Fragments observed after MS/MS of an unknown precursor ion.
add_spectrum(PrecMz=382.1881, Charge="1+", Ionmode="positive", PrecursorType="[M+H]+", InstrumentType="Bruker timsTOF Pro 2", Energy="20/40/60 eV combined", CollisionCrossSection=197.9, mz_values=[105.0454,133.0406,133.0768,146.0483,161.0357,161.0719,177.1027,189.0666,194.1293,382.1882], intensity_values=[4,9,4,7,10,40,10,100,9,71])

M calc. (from [M+H]+): 382.1881 - 1.0073 = 381.1808 Da
Only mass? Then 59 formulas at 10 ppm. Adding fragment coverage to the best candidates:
C17H24FN5O4 -1.1 ppm, 100%
C20H23N5O3 +1.9 ppm, 100%
C18H28N3O4P -2.4 ppm, 100%
C19H28ClN3O3 -2.9 ppm, 100%
C15H24ClN9O +4.2 ppm, 100%
Rather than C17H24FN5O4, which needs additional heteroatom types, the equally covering C20H23N5O3 is selected (+1.9 ppm, RDBE 12).
My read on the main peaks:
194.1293 C10H16N3O+, loss of C10H8N2O2
189.0666 C10H9N2O2+, loss of C10H15N3O
177.1027 C10H13N2O+, loss of C10H11N3O2
161.0719 C9H9N2O+, loss of C11H15N3O2
161.0357 C8H5N2O2+, loss of C12H19N3O
133.0406 C7H5N2O+, loss of C13H19N3O2
105.0454 C6H5N2+, loss of C14H19N3O3
Verdict: 3-ethyl-N-{[6-(morpholin-4-yl)pyridin-2-yl]methyl}-2-oxo-2,3-dihydro-1H-1,3-benzodiazole-5-carboxamide, formula C20H23N5O3, SMILES CCn1c(=O)[nH]c2ccc(C(=O)NCc3cccc(N4CCOCC4)n3)cc21.
